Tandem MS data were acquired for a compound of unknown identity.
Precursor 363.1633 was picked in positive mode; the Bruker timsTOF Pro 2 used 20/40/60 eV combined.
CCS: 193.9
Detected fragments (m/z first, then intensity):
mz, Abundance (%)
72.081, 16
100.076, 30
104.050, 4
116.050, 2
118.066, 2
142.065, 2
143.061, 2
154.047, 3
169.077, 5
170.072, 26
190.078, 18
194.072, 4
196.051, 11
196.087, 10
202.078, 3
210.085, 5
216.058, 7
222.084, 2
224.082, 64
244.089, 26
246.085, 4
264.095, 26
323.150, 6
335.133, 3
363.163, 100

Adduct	[M+H]+
Formula	C18H20F2N4O2
Smiles	O=C(Nc1cnn(-c2ccccc2)c1C(F)F)C1CN(C2CCOC2)C1
